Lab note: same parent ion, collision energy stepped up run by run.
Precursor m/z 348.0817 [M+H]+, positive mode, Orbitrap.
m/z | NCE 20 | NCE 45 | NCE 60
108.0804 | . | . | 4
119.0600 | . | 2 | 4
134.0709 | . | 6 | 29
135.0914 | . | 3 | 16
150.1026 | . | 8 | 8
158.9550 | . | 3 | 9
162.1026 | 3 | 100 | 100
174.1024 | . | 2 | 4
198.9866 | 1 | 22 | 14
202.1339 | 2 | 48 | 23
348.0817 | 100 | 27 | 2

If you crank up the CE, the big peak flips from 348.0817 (C15H19BrN5+) to 162.1026 (C9H12N3+).
1. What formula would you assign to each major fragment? 202.1339 C12H16N3+; 198.9866 C7H8BrN2+; 162.1026 C9H12N3+; 135.0914 C8H11N2+; 134.0709 C7H8N3+
2. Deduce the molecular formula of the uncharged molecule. C15H18BrN5
3. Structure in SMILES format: Brc1cnn(CC2CN(c3ncnc4c3CCCC4)C2)c1
